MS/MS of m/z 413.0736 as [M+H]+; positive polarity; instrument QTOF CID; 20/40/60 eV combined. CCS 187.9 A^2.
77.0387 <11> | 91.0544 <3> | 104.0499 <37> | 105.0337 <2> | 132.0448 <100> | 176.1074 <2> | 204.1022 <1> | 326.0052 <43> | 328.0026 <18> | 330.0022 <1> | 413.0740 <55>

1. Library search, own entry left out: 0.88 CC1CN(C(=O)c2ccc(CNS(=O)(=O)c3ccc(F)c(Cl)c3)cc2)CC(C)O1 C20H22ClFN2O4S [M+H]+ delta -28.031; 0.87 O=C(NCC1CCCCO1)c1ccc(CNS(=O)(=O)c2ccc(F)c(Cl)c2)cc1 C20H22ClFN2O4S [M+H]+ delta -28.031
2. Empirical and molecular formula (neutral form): C18H18ClFN2O4S
3. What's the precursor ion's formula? C18H19ClFN2O4S+
4. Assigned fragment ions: 326.0052 C14H10ClFNO3S+, 132.0448 C8H6NO+, 104.0499 C7H6N+
5. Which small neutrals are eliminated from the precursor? C4H9NO (morpholine) to 326.0052
6. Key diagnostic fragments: 105.0337 = benzoyl, 91.0544 = benzyl/tropylium, 77.0387 = phenyl
7. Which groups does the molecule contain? amide, sulfonamide, benzene ring, morpholine, aryl fluoride, aryl chloride
8. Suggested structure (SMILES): C1COCCN1C(=O)c1ccc(CNS(=O)(=O)c2ccc(F)c(Cl)c2)cc1
